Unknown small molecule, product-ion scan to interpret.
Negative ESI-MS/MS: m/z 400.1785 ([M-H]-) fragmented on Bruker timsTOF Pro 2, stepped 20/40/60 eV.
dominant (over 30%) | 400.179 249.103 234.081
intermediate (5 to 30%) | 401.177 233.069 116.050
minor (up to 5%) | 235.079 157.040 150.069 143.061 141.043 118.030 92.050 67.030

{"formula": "C23H23N5O2", "smiles": "COc1ccc(-c2nn(-c3ccccc3)cc2C(=O)NCCCn2ccnc2)cc1"}
